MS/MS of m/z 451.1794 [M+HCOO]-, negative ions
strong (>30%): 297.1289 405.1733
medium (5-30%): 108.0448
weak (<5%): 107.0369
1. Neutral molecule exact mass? 406.1805
2. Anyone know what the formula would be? C23H23FN4O2
3. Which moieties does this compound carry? amide, benzene ring, pyridine, pyrrolidine, aryl fluoride
4. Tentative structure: Cc1ccc(OCc2cccc(C(=O)NC3CCN(c4ncccc4F)C3)c2)cn1
5. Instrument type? Bruker timsTOF Pro 2
6. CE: stepped 20/40/60 eV
7. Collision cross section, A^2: 225.1
